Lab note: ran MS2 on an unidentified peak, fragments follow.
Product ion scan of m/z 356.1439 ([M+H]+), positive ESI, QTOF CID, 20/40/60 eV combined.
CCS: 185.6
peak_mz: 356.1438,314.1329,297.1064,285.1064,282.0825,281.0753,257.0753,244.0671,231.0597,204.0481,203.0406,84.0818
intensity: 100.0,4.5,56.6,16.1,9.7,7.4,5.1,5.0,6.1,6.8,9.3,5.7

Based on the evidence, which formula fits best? C19H21N3O2S
Proposed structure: CC(=O)N1CCCC(c2nc(-c3ccc4c(c3)CCC(=O)N4)cs2)C1
